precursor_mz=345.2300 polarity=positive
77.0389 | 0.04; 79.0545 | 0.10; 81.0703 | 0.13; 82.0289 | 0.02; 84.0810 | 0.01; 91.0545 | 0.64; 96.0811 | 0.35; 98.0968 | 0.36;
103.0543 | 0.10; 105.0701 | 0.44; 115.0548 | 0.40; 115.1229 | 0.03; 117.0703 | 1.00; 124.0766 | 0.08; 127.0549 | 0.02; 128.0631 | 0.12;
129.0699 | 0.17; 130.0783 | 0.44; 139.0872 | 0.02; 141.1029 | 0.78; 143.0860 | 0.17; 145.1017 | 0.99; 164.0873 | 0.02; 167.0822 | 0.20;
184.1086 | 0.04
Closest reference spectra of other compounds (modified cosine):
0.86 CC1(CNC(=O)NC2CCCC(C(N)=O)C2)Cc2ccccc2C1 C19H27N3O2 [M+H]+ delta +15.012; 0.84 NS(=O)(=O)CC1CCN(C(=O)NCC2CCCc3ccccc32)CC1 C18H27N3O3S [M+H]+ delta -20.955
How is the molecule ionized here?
[M+H]+
Possible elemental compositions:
C16H29FN4O3 (+1.0 ppm), C11H30ClFN8O (+3.5 ppm), C19H28N4O2 (+4.4 ppm), C14H28F4N4O (+8.1 ppm), C12H25FN10O (+8.8 ppm); 22 CHNOPSFCl formulas within 10 ppm
Identify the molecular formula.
C19H28N4O2
Formula, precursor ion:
C19H29N4O2+
Diagnostic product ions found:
91.0545 = benzyl/tropylium
Which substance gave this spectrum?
3-[(carbamoylamino)methyl]-N-{6,7,8,9-tetrahydro-5H-benzo[7]annulen-5-yl}piperidine-1-carboxamide
Which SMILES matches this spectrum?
NC(=O)NCC1CCCN(C(=O)NC2CCCCc3ccccc32)C1
MS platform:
Bruker timsTOF Pro 2
Collision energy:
60 eV
